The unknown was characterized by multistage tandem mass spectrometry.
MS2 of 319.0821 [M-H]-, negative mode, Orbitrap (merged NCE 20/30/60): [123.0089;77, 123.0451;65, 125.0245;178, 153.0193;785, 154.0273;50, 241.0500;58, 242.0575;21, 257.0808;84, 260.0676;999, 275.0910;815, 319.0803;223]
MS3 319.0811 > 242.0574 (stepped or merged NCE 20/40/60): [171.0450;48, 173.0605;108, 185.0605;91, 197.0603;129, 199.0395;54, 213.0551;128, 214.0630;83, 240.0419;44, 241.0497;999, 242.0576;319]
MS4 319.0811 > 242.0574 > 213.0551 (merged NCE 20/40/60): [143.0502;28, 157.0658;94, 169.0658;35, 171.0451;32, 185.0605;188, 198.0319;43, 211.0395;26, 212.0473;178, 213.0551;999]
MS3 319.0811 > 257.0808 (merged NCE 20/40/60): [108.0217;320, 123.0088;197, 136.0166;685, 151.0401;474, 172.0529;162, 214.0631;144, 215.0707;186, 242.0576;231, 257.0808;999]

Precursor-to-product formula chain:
C16H15O7- -(C2H5O3)-> C14H10O4- -(CHO)-> C13H9O3-
C16H15O7- -(CH2O3)-> C15H13O4-
Give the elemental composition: C16H16O7. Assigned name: barceloneic acid A. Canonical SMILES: COc1cc(O)c(Oc2cc(C)cc(O)c2C(=O)O)c(CO)c1.
